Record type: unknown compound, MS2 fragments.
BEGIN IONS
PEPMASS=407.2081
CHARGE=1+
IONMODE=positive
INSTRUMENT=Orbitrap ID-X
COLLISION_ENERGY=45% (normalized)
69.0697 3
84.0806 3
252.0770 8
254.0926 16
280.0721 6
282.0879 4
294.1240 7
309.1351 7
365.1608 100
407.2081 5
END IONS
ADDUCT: [M+H]+
FRAGMENTS: 365.1608 C20H21N4O3+; 309.1351 C17H17N4O2+; 294.1240 C17H16N3O2+; 254.0926 C14H12N3O2+; 252.0770 C14H10N3O2+
NEUTRAL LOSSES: C3H6 (propene) to 365.1608
FORMULA: C23H26N4O3
RDBE: 13
GROUPS: amide, benzene ring, pyridine, pyrrolidine, pyrazole
SMILES: CC1CCN(C(=O)c2cc(-c3ccc4c(c3)OCCO4)nc3c2cnn3C(C)C)C1
